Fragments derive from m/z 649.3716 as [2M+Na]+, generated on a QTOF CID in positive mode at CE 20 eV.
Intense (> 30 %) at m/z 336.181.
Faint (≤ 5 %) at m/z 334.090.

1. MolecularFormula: C17H23N5O
2. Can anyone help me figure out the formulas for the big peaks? 336.181 C17H23N5NaO+
